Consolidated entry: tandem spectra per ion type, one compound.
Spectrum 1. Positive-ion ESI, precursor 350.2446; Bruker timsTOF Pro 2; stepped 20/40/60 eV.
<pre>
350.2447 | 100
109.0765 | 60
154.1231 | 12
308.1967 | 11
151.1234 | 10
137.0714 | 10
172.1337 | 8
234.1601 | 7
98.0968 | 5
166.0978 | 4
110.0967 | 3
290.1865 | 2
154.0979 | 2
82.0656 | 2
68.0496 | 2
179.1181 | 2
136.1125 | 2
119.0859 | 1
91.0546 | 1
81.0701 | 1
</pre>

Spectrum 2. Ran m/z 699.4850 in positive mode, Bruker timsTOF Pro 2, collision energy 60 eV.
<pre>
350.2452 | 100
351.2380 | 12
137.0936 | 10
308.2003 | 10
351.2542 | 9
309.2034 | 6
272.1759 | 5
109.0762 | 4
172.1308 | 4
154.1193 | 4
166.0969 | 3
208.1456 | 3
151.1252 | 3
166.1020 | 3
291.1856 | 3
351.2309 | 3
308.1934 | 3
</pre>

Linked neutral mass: 349.2373 from 350.2446 as [M+H]+, 349.2389 from 699.4850 as [2M+H]+
Formula: C19H31N3O3
Formula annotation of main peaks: from the [2M+H]+ precursor, 208.1456 C11H18N3O+, 166.1020 C10H14O2+, 151.1252 C9H15N2+, 109.0762 C6H9N2+
Structure, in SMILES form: Cc1nn(C(C)C)c(C)c1CC(=O)N1CCC2(CC1)CC(O)CCO2
